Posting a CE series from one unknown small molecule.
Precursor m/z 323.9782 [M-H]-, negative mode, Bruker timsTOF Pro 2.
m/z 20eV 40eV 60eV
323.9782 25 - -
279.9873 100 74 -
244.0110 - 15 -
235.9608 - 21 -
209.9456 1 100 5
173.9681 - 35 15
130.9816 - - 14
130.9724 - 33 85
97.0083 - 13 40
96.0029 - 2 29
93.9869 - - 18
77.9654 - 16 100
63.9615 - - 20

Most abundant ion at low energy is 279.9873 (C9H11ClNO3S2-); at high energy it is 77.9654 (NO2S-).
fragments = 279.9873 C9H11ClNO3S2-; 244.0110 C9H10NO3S2-; 235.9608 C7H7ClNO2S2-; 209.9456 C5H5ClNO2S2-; 173.9681 C5H4NO2S2-; 130.9816 C4H3O3S-; 130.9724 C5H4ClS-; 96.0029 C5H4S-
formula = C10H12ClNO5S2
smiles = Cc1cc(S(=O)(=O)N2CCOC(C(=O)O)C2)sc1Cl
